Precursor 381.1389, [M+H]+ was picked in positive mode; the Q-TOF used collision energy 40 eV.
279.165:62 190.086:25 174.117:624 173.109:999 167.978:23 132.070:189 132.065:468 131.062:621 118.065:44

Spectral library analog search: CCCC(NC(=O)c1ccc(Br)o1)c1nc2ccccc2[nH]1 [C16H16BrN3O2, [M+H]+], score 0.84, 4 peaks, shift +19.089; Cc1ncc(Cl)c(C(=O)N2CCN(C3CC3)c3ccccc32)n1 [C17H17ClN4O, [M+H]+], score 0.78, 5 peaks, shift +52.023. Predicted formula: C20H20N4O2S. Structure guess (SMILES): O=S(=O)(c1cnn(-c2ccccc2)c1)N1CCN(C2CC2)c2ccccc21.
